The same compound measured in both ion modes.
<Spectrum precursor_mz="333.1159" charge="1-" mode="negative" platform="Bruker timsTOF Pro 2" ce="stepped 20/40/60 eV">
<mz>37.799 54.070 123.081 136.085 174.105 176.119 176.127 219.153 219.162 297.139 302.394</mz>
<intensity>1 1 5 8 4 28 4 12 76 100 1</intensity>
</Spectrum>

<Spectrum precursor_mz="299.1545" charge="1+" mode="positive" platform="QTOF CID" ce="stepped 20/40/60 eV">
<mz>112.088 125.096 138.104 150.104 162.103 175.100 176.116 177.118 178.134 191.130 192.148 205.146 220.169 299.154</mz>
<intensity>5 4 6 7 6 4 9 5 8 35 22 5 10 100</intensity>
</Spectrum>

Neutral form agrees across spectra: 298.1465 from 333.1159 as [M+Cl]-, 298.1472 from 299.1545 as [M+H]+.
{"formula": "C13H22N4O2S", "fragments": "from the [M+H]+ precursor, 220.169 C12H20N4+; 191.130 C10H15N4+; 178.134 C10H16N3+; 150.104 C8H12N3+; 138.104 C7H12N3+", "smiles": "CC(C)c1n[nH]c(C2CN(S(C)(=O)=O)CC2C2CC2)n1"}
